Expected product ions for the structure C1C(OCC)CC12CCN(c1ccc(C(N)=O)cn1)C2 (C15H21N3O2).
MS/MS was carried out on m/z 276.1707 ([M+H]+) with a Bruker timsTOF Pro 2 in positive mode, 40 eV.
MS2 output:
77.039 4 | 78.034 6 | 91.055 4 | 93.070 3 | 105.045 4 | 106.029 2 | 121.040 14 | 133.040 20 | 138.067 6 | 150.067 100
162.067 5 | 173.071 4 | 188.082 8 | 189.090 7 | 202.097 3 | 204.114 9
